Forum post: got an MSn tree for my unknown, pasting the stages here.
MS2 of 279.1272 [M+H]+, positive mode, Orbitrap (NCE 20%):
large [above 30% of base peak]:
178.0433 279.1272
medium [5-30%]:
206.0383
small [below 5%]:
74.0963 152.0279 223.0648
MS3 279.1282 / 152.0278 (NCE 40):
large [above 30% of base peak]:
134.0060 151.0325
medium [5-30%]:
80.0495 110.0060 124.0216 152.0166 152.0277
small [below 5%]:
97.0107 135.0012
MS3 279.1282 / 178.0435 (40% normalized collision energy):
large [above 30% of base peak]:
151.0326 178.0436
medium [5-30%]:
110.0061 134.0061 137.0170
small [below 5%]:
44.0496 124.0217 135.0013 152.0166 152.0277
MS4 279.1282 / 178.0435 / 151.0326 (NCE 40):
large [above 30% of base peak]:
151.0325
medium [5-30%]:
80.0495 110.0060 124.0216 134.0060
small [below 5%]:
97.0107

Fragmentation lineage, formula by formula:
C13H19N4OS+, minus C7H13NO gives C6H6N3S+
C13H19N4OS+, minus C5H11NO gives C8H8N3S+, minus CHN gives C7H7N2S+
{"formula": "C13H18N4OS", "smiles": "CC(Nc1ncnc2ccsc12)C(=O)NC(C)(C)C"}
